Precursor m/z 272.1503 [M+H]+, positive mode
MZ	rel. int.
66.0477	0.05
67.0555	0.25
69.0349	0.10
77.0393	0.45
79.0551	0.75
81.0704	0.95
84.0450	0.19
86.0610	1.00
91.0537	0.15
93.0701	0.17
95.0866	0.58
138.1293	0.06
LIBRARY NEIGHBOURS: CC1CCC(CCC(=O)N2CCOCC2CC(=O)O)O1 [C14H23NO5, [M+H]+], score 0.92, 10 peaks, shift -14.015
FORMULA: C13H21NO5
GROUPS: carboxylic acid; amide; morpholine
SMILES: CC1CCC(CCC(=O)N2CCOC(C(=O)O)C2)O1
NAME: 4-[3-(5-methyloxolan-2-yl)propanoyl]morpholine-2-carboxylic acid
INSTRUMENT: Bruker timsTOF Pro 2
COLLISION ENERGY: 60 eV
